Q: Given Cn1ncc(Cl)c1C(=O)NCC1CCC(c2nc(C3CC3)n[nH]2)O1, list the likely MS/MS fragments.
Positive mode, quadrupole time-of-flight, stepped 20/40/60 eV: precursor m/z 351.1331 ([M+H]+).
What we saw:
high, 30-100%:
351.135; 143.002; 174.104
mid, 5-30%:
333.124; 162.104; 192.115; 148.088
low, 0-5%:
138.067
